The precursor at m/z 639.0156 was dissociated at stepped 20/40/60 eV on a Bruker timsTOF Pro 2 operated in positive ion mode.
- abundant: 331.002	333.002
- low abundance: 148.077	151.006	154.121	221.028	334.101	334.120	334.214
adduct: [2M+Na]+
formula: C12H9ClN4O2S
precursor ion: C24H18Cl2N8NaO4S2+
